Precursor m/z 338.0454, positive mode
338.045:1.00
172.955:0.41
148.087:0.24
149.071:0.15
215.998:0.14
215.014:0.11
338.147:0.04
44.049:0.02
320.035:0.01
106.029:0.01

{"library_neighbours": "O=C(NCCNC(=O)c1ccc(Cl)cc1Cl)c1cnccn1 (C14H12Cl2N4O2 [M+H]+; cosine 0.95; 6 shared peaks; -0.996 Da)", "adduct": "[M+H]+", "neutral_mass": "337.0385", "formula": "C15H13Cl2N3O2", "fragments": "215.998 C9H8Cl2NO+, 215.014 C9H9Cl2N2+, 172.955 C7H3Cl2O+, 149.071 C8H9N2O+, 148.087 C8H10N3+", "rdbe": "10", "groups": "amide; benzene ring; pyridine; aryl chloride", "smiles": "O=C(NCCNC(=O)c1ccc(Cl)c(Cl)c1)c1ccncc1", "instrument": "Orbitrap ID-X", "collision_energy": "NCE 20"}
